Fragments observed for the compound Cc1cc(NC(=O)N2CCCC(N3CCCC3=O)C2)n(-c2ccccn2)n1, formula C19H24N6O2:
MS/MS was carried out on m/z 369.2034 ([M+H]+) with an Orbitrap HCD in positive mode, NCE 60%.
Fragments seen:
56.0130:24[C2H2NO+] 56.0494:67[C3H6N+] 78.0338:29[C5H4N+] 84.0443:36[C4H6NO+] 84.0806:999[C5H10N+] 86.0599:25[C4H8NO+] 96.0443:231[C5H6NO+] 130.0651:29 145.0759:46[C9H9N2+] 158.0712:60[C9H8N3+] 160.0505:37[C8H6N3O+] 169.1336:543[C9H17N2O+] 201.0771:475[C10H9N4O+]
